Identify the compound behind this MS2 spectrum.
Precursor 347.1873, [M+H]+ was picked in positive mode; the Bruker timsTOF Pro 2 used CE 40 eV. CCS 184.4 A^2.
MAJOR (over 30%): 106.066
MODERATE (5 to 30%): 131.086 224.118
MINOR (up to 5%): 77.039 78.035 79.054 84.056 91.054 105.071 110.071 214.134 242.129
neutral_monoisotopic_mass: 346.1794. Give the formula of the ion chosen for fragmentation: C21H23N4O+. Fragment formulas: 242.129 C14H16N3O+, 224.118 C14H14N3+, 131.086 C10H11+, 106.066 C7H8N+. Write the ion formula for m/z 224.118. C14H14N3+. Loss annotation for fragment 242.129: C7H7N. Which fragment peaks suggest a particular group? 77.039 = phenyl. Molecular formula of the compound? C21H22N4O. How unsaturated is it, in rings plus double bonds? 13. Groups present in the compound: amide, benzene ring, pyridine, pyrazole. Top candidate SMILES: Cc1cccc(C2(C(=O)Nc3ccn(CCc4ccncc4)n3)CC2)c1.
